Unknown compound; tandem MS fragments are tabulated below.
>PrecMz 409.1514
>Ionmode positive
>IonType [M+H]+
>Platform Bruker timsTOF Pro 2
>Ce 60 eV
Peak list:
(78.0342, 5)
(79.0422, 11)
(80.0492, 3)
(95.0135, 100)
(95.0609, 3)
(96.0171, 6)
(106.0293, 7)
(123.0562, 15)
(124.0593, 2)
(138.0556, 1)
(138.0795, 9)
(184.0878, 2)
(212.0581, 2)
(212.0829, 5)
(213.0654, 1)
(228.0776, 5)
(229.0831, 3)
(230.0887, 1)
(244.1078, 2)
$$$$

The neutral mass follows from [M+H]+ as 409.1514 - 1.0073 = 408.1441 Da.
There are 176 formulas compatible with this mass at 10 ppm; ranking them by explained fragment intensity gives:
C14H20N10O3S +0.2 ppm, 100%
C18H21FN4O6 -1.0 ppm, 100%
C21H20N4O5 +1.8 ppm, 100%
C19H25N2O6P -2.2 ppm, 100%
C19H22F2N4O2S +2.4 ppm, 100%
Fragment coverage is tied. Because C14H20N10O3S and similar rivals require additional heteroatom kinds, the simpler C21H20N4O5 is chosen (+1.8 ppm; RDBE 14).
So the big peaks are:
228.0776 C12H10N3O2+, loss of C9H11NO3
212.0829 C12H10N3O+, loss of C9H11NO4
138.0795 C7H10N2O+, loss of C14H11N2O4
123.0562 C6H7N2O+, loss of C15H14N2O4
106.0293 C6H4NO+, loss of C15H17N3O4
95.0609 C5H7N2+, loss of C16H14N2O5
95.0135 C5H3O2+, loss of C16H18N4O3
79.0422 C5H5N+, loss of C16H16N3O5
78.0342 C5H4N+, loss of C16H17N3O5
Suggested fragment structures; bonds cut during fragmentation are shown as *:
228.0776 *Nc1ccc(NC(=O)c2cccnc2)c(O*)c1
212.0829 *Nc1ccc(NC(=O)c2cccnc2)c(*)c1
138.0795 *Nc1ccc(N*)c(OC)c1
123.0562 *NC(=O)c1cccnc1
Name: N-(4-{2-[(furan-3-yl)formamido]propanamido}-2-methoxyphenyl)pyridine-3-carboxamide; Formula: C21H20N4O5; SMILES: COc1cc(NC(=O)C(C)NC(=O)c2ccoc2)ccc1NC(=O)c1cccnc1
